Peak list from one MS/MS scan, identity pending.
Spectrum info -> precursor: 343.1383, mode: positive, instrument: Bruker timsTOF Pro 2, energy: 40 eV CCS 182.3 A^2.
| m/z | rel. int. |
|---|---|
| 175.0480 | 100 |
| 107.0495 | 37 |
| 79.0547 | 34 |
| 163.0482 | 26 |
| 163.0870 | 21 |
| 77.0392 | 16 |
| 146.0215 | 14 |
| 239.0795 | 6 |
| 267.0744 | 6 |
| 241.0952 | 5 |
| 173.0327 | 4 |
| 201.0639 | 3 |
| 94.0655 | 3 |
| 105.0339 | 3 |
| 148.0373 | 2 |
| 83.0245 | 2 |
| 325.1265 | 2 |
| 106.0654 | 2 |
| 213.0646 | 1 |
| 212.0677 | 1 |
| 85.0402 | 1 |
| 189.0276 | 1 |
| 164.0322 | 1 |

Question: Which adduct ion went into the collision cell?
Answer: [M+H]+
Question: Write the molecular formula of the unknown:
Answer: C15H17F3N4O2
Question: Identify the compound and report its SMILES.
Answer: Cc1noc(C2CC(O)C(CNc3cc(C(F)(F)F)ccn3)C2)n1
